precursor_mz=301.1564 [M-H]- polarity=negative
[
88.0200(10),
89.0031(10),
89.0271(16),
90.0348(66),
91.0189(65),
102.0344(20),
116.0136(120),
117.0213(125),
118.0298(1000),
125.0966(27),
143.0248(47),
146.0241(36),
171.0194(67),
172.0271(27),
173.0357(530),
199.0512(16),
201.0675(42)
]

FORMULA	C17H22N2O3
NAME	3-cyano-N-(2-cyclohexyl-3-hydroxypropyl)-5-hydroxybenzamide
SMILES	C1(C(CO)CNC(=O)c2cc(O)cc(C#N)c2)CCCCC1
INSTRUMENT	Bruker timsTOF Pro 2
COLLISION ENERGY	60 eV
CCS	181.7
